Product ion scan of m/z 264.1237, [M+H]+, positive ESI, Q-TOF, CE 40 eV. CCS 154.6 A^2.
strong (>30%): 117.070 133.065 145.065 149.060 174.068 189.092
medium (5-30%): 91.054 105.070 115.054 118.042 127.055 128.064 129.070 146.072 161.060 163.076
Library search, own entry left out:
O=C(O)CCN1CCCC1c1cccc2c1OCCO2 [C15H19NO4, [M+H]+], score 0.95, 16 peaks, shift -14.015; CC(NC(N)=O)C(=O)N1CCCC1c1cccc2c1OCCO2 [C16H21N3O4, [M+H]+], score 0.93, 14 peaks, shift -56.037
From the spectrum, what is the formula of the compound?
C14H17NO4
Which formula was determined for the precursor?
C14H18NO4+
Which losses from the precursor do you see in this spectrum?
C2H5NO2 (glycine) to 189.092
Enter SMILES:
O=C(O)CN1CCCC1c1cccc2c1OCCO2
